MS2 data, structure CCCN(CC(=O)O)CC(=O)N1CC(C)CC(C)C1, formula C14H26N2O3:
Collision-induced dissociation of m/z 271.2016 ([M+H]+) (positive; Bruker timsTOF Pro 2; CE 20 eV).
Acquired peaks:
130.0872 100 C6H12NO2+
271.2021 56 C14H27N2O3+
225.1969 20 C13H25N2O+
114.1284 11 C7H16N+
102.0920 4 C5H12NO+
86.0972 2 C5H12N+
Ion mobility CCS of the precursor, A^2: 167.4
